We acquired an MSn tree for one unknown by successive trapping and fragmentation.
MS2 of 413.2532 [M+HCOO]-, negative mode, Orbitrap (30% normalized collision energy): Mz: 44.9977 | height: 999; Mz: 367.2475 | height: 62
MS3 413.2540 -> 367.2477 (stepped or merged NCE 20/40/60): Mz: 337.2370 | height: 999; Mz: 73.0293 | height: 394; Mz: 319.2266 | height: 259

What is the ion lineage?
C22H37O7- -(CH2O2)-> C21H35O5-
1. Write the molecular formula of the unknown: C21H36O5
2. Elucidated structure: CC12CCC(O)CC1CCC1C2C(O)CC2(C)C1CCC2(O)C(O)CO
3. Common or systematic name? Cortol
